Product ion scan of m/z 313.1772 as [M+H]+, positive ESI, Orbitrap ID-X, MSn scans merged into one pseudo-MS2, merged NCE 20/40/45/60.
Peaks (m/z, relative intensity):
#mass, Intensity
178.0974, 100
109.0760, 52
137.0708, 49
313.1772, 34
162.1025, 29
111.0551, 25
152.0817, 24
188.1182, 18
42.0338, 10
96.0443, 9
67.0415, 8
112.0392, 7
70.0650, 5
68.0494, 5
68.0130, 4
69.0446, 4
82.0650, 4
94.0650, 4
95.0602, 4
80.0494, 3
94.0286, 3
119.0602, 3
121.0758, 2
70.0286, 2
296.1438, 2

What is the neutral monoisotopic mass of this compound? 312.1699. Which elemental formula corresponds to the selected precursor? C16H21N6O+. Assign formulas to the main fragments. 178.0974 C9H12N3O+, 162.1025 C9H12N3+, 152.0817 C7H10N3O+, 137.0708 C7H9N2O+, 111.0551 C5H7N2O+. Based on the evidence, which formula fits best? C16H20N6O. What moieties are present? methoxy; piperazine; pyrimidine. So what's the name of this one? 2-Cyclopropyl-4-[4-(6-methoxypyrimidin-4-yl)piperazin-1-yl]pyrimidine. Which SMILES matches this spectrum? COc1cc(N2CCN(c3ccnc(C4CC4)n3)CC2)ncn1.
